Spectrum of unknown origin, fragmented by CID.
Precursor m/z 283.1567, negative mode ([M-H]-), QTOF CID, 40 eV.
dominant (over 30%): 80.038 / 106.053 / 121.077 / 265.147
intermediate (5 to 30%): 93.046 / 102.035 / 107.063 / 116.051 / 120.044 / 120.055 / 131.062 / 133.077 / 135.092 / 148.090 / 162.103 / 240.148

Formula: C16H20N4O
Smiles: NC(=O)c1cccc(CN2CCCCC2c2ncc[nH]2)c1
